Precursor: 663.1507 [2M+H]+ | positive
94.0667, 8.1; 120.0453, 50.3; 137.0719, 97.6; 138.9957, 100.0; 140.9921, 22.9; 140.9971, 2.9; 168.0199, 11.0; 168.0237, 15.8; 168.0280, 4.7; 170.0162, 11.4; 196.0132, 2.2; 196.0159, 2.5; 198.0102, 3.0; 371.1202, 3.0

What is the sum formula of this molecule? C16H14ClN3O3. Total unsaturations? 11. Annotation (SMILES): NC(=O)c1ccc(NC(=O)CNC(=O)c2cccc(Cl)c2)cc1. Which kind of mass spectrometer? Bruker timsTOF Pro 2. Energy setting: 60 eV. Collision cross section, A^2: 253.7.
